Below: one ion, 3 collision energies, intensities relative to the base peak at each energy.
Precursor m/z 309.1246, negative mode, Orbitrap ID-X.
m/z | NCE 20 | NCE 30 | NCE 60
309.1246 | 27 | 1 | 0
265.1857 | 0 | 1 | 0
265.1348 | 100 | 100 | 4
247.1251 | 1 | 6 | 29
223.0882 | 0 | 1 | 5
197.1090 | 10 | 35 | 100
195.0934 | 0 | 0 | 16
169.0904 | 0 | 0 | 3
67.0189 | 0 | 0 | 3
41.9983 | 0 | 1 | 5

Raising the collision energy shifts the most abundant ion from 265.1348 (C17H17N2O-) to 197.1090 (C13H13N2-).
adduct	[M-H]-
fragments	265.1348 C17H17N2O-; 247.1251 C17H15N2-; 197.1090 C13H13N2-; 195.0934 C13H11N2-
formula	C18H18N2O3
smiles	Cc1ccc(Cc2ccccn2)cc1NC(=O)C1(C(=O)O)CC1
